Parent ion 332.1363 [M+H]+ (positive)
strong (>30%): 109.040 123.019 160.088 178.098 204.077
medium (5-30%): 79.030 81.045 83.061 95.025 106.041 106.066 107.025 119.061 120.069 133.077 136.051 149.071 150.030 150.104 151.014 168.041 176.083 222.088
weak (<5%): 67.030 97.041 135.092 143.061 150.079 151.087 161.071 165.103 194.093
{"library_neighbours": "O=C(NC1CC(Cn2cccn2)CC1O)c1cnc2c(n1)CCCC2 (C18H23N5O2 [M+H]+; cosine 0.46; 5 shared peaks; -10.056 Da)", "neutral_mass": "331.1281", "candidate_formulas": "C15H17N5O4 (+2.9 ppm), C14H21NO8 (+7.0 ppm), C20H17N3O2 (-9.2 ppm); 52 CHNOPSFCl formulas within 10 ppm", "formula": "C15H17N5O4", "fragments": "222.088 C10H12N3O3+; 204.077 C10H10N3O2+; 178.098 C9H12N3O+; 160.088 C9H10N3+; 151.014 C6H3N2O3+; 133.077 C8H9N2+; 123.019 C5H3N2O2+; 109.040 C5H5N2O+", "smiles": "CC(C)C(NC(=O)c1cnc(C(=O)O)cn1)c1nc(C2CC2)no1", "instrument": "Bruker timsTOF Pro 2", "collision_energy": "40 eV", "ccs": "181.1"}
